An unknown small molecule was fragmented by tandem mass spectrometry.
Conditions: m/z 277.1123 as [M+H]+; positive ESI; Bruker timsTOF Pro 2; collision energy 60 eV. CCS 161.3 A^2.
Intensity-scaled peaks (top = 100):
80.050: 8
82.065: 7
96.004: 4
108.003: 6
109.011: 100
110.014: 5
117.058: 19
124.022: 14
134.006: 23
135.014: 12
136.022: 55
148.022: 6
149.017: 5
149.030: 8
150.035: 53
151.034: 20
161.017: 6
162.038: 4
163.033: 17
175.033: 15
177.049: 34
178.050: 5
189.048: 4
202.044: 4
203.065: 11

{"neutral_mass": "276.1045", "precursor_ion": "C13H17N4OS+", "fragments": "177.049 C9H9N2S+, 136.022 C7H6NS+, 134.006 C7H4NS+", "formula": "C13H16N4OS", "rdbe": "8", "groups": "amide, tertiary amine, aniline nitrogen, benzene ring, piperazine, thiazole", "name": "2-[4-(1,3-benzothiazol-2-yl)piperazin-1-yl]acetamide", "smiles": "NC(=O)CN1CCN(c2nc3ccccc3s2)CC1"}
